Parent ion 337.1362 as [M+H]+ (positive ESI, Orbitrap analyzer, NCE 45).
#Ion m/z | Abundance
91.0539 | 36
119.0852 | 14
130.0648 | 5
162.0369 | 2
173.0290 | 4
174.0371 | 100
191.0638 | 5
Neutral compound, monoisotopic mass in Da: 336.1296
Elemental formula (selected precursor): C20H21N2OS+
Which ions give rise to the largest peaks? 174.0371 C10H8NS+; 119.0852 C9H11+; 91.0539 C7H7+
Annotation, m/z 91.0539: C7H7+
Anyone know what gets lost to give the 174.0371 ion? C10H13NO
Is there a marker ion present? 91.0539 = benzyl/tropylium
Deduce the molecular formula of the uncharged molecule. C20H20N2OS
Index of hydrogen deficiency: 12
Please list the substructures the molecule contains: amide; benzene ring; pyridine; thiophene
Identify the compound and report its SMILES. CCC(C(=O)NCc1cccnc1-c1ccsc1)c1ccccc1
